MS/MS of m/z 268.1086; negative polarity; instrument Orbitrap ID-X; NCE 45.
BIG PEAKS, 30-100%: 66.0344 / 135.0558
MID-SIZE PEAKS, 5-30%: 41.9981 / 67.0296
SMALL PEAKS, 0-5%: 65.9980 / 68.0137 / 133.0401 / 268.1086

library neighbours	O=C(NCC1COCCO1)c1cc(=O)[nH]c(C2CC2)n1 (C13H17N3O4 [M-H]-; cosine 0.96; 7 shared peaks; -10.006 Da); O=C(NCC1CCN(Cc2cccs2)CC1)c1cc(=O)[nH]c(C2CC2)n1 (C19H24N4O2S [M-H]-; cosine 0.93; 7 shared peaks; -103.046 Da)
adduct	[M-H]-
candidate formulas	C10H16ClN7 (+1.1 ppm), C15H15N3O2 (-2.0 ppm), C10H15F4N3O (+2.8 ppm), C8H12FN9O (+3.7 ppm); 8 CHNOPSFCl formulas within 5 ppm
formula	C15H15N3O2
fragments	135.0558 C7H7N2O-; 67.0296 C3H3N2-; 41.9981 CNO-
diagnostic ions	41.9981 = cyanate
smiles	O=C(NCc1ccccc1)c1cc(=O)[nH]c(C2CC2)n1
